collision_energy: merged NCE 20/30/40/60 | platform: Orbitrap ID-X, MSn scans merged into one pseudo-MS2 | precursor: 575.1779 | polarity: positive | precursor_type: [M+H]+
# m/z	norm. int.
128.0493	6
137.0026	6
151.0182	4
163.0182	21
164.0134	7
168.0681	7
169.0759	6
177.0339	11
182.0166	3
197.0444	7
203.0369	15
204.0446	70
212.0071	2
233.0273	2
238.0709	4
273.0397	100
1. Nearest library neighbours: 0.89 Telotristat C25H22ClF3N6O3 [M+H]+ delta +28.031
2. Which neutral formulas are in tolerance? C27H26ClF3N6O3 (-0.1 ppm), C15H34F3N8O6PS2 (-4.6 ppm), C31H30ClF3O5 (-4.8 ppm); 382 CHNOPSFCl formulas within 5 ppm
3. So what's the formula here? C27H26ClF3N6O3
4. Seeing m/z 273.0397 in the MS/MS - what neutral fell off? C15H18N4O3
5. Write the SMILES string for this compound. c1(-c2cc(OC(c3ccc(Cl)cc3-n3ccc(C)n3)C(F)(F)F)nc(N)n2)ccc(CC(N)C(=O)OCC)cc1
6. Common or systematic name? Telotristat ethyl
